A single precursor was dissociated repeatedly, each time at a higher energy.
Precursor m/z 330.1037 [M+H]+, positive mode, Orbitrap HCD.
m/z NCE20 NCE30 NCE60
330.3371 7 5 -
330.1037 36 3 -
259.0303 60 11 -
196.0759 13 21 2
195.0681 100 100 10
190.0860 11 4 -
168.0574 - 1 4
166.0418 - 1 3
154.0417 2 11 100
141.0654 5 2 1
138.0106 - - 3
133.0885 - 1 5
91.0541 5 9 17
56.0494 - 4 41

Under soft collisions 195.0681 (C10H12ClN2+) leads; under hard collisions 154.0417 (C8H9ClN+) leads.
Q: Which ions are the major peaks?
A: 259.0303 C10H12ClN2O2S+, 195.0681 C10H12ClN2+, 154.0417 C8H9ClN+, 56.0494 C3H6N+
Q: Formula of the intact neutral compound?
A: C14H20ClN3O2S
Q: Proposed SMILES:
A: O=S(=O)(N1CCCC1)N1CCN(c2ccc(Cl)cc2)CC1
Q: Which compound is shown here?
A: 1-(4-chlorophenyl)-4-(1-pyrrolidinylsulfonyl)piperazine
